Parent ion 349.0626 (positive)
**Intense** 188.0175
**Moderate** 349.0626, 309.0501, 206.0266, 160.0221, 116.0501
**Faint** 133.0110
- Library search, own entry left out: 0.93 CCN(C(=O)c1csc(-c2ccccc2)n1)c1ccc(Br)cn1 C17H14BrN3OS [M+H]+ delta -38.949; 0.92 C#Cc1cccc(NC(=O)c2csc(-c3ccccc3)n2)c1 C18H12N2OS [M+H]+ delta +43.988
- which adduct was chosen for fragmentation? [M+H]+
- Chemical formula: C17H11F3N2OS
- Peak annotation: 309.0501 C17H10FN2OS+, 188.0175 C10H6NOS+
- What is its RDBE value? 12
- Which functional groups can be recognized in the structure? amide, benzene ring, thiazole, trifluoromethyl
- Enter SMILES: c1sc(-c2ccccc2)nc1C(=O)Nc1ccccc1C(F)(F)F
- Name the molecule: 2-phenyl-N-[2-(trifluoromethyl)phenyl]-1,3-thiazole-4-carboxamide
- MS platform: Bruker timsTOF Pro 2
- Collision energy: 20/40/60 eV combined
- CCS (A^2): 176.3
